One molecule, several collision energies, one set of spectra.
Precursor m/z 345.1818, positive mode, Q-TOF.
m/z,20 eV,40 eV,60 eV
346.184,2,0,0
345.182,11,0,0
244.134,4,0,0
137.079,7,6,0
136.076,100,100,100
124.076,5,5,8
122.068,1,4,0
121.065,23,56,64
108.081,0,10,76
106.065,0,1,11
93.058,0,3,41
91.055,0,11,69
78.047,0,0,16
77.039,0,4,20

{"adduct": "[M+H]+", "fragments": "136.076 C8H10NO+, 121.065 C8H9O+, 108.081 C7H10N+, 106.065 C7H8N+, 93.058 C6H7N+, 91.055 C7H7+, 78.047 C6H6+, 77.039 C6H5+", "formula": "C19H24N2O4", "smiles": "COc1cccc(COC(C)C(=O)NCc2c(C)cc(C)[nH]c2=O)c1"}
